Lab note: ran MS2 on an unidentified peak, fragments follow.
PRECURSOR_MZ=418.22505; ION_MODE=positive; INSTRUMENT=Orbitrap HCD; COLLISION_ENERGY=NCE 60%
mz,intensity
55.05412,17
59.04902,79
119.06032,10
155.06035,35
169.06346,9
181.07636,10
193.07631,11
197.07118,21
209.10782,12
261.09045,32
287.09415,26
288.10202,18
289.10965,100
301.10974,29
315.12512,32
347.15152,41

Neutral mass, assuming [M+H]+: 418.22505 - 1.0073 = 417.2178 Da.
Mass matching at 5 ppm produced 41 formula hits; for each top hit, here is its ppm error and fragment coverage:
C22H32N3O3P -0.9 ppm, 90%
C23H32ClN3O2 -1.3 ppm, 87%
C24H27N5O2 +3.1 ppm, 100%
C18H34F3NO4S +4.1 ppm, 82%
C16H31N7O4S +4.7 ppm, 89%
Fragment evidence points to C24H27N5O2; deviation +3.1 ppm, 14 rings plus double bonds.
Main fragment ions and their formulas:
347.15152 C20H19N4O2+, loss of C4H9N
315.12512 C19H15N4O+, loss of C5H13NO
301.10974 C18H13N4O+, loss of C6H15NO
289.10965 C17H13N4O+, loss of C7H15NO
287.09415 C17H11N4O+, loss of C7H17NO
155.06035 C10H7N2+, loss of C14H21N3O2
59.04902 C3H7O+, loss of C21H21N5O
Taken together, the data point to COCCOc1ccc2c(c1)ncn2-c1ccc2cccc(N3CCC(N)CC3)c2n1 (C24H27N5O2).
What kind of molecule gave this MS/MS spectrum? Aminoquinolines and derivatives
